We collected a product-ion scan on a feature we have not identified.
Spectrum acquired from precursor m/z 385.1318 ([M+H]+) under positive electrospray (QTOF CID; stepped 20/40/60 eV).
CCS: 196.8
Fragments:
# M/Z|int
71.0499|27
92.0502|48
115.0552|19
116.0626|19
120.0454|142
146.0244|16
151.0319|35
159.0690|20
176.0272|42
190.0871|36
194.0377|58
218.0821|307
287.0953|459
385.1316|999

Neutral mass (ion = [M+H]+): 385.1318 - 1.0073 = 384.1245 Da.
Mass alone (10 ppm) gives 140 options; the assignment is C21H21ClN2O3, error +1.2 ppm, RDBE 12.
My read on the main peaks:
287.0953 C16H16ClN2O+, loss of C5H6O2
218.0821 C12H12NO3+, loss of C9H10ClN
194.0377 C10H9ClNO+, loss of C11H13NO2
190.0871 C11H12NO2+, loss of C10H10ClNO
176.0272 C10H7ClN+, loss of C11H15NO3
120.0454 C7H6NO+, loss of C14H16ClNO2
92.0502 C6H6N+, loss of C15H16ClNO3
Parts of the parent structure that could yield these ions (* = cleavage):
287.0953 *Nc1cccc(C(=O)N2CCc3c(Cl)cccc3C2)c1
218.0821 *C(=O)c1cccc(NC(=O)C2CCCO2)c1
194.0377 *C(=O)N1CCc2c(Cl)cccc2C1
190.0871 *c1cccc(NC(=O)C2CCCO2)c1
It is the C21H21ClN2O3 compound drawn as O=C(Nc1cccc(C(=O)N2CCc3c(Cl)cccc3C2)c1)C1CCCO1.
